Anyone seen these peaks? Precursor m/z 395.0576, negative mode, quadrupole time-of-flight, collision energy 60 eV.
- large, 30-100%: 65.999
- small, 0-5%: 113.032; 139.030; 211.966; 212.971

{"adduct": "[M-H]-", "neutral_mass": "396.0644", "candidate_formulas": "C18H18Cl2N2O4 (+1.3 ppm), C15H15ClFN6O2P (-4.5 ppm), C15H15F3O9 (-4.9 ppm); 223 CHNOPSFCl formulas within 10 ppm", "formula": "C18H18Cl2N2O4", "fragments": "65.999 C3NO-", "smiles": "O=C(O)CCC1CCN(C(=O)c2cc(-c3c(Cl)cccc3Cl)on2)CC1"}
